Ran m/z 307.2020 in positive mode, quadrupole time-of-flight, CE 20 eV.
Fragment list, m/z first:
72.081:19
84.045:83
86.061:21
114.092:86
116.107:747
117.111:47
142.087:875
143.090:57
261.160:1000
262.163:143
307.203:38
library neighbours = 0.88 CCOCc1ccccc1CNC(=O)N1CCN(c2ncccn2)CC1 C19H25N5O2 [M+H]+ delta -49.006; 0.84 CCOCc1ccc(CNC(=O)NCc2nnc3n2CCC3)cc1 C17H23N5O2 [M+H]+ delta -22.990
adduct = [M+H]+
formula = C17H26N2O3
fragments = 261.160 C15H21N2O2+; 142.087 C7H12NO2+; 116.107 C6H14NO+; 114.092 C6H12NO+; 84.045 C4H6NO+
smiles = CCOC(CNC(=O)N1CCCOC(C)C1)c1ccccc1
